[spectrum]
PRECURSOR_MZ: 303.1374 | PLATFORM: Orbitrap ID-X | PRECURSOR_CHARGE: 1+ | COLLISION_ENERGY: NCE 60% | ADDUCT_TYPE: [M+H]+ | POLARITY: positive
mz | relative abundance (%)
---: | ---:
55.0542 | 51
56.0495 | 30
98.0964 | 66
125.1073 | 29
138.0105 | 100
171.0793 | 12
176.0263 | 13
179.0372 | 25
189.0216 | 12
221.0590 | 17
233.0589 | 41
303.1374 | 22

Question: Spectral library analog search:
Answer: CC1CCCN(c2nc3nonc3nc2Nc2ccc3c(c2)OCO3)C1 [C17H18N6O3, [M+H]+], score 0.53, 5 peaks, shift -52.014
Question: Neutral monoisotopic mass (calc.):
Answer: 302.1298
Question: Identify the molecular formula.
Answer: C16H19ClN4
Question: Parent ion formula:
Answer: C16H20ClN4+
Question: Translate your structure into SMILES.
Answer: Cc1nnc(-c2cccc(Cl)c2)nc1N1CCC(C)CC1
